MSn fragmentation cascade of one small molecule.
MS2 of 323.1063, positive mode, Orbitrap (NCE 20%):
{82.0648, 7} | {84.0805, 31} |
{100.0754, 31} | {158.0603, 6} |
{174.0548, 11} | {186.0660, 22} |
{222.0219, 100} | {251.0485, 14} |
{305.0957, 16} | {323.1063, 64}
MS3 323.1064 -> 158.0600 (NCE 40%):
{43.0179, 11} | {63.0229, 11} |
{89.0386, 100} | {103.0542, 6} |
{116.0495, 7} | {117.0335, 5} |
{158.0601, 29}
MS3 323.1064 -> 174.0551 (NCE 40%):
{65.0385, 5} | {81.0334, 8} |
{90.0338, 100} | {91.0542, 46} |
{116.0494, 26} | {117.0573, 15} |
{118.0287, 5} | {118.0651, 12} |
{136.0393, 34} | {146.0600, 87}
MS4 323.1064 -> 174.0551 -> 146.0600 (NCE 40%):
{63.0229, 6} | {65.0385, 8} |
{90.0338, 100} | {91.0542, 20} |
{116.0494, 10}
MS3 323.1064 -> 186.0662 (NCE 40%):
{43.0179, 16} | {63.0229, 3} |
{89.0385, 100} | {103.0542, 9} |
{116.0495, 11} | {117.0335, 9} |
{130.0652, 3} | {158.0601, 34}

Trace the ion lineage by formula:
C15H19N2O4S+ -(C5H11NO3S)-> C10H8NO+
Adduct: [M+H]+
Formula: C15H18N2O4S
Smiles: Cc1nc(-c2ccc(S(=O)(=O)N3CCC(CO)C3)cc2)co1
